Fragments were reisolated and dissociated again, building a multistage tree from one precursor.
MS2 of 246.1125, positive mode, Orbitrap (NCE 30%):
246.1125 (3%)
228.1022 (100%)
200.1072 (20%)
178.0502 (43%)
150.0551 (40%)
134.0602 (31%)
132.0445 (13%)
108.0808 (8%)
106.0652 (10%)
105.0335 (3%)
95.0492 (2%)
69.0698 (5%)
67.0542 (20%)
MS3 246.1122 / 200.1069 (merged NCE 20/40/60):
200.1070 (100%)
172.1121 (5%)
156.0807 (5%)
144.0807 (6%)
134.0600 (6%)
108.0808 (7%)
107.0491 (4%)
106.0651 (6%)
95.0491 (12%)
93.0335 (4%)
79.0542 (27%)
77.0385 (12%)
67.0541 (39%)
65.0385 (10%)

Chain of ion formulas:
C14H16NO3+, minus CH2O2 gives C13H14NO+
Q: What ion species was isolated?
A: [M+H]+
Q: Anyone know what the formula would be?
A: C14H15NO3
Q: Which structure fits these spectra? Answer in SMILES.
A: Cc1ccc(NC(=O)C2CC=CC2)cc1C(=O)O
